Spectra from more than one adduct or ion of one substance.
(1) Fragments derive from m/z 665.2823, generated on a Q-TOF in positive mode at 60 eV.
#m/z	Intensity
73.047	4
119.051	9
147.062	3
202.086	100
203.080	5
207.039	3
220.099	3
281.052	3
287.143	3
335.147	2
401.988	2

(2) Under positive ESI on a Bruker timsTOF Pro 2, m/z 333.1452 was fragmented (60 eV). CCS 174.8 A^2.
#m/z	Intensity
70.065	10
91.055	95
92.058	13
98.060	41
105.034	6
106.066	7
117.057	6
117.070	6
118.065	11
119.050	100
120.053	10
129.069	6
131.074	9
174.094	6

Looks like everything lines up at 332.1375 from 665.2823 as [2M+H]+; 332.1379 from 333.1452 as [M+H]+ neutral.
{"formula": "C17H20N2O5", "fragments": "from the [M+H]+ precursor, 119.050 C8H7O+; 118.065 C8H8N+; 98.060 C5H8NO+; 91.055 C7H7+; 70.065 C4H8N+", "smiles": "O=C(O)C1COCCN1C(=O)c1cccc(CN2CCCC2=O)c1"}
